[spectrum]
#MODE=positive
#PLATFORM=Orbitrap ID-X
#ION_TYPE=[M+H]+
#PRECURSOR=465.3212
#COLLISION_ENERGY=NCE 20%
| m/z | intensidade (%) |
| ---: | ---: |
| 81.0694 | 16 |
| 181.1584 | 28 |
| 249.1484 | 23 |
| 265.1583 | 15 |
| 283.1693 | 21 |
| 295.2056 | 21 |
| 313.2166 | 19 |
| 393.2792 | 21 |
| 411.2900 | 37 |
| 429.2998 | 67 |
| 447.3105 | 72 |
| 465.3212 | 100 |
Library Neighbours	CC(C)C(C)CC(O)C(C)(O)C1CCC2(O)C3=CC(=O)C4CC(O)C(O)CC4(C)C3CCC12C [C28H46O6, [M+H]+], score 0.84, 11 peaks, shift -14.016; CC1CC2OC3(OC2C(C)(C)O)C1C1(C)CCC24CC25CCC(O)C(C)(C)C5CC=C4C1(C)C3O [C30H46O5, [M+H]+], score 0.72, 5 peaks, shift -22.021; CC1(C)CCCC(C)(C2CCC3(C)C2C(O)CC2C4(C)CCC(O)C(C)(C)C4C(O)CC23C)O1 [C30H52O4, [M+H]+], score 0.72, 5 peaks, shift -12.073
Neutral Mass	464.3138
Formula	C27H44O6
Fragments	447.3105 C27H43O5+; 429.2998 C27H41O4+; 411.2900 C27H39O3+; 393.2792 C27H37O2+; 313.2166 C21H29O2+; 283.1693 C19H23O2+; 249.1484 C15H21O3+; 181.1584 C12H21O+
Rdbe	6
Class	Lipids and lipid-like molecules / Steroids and steroid derivatives
Smiles	CC(C)CCC(O)C(C)(O)C1CCC2(O)C3=CC(=O)C4CC(O)C(O)CC4(C)C3CCC12C
Name	Ponasterone A
Reported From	Taxus cuspidata, Taxus brevifolia and others
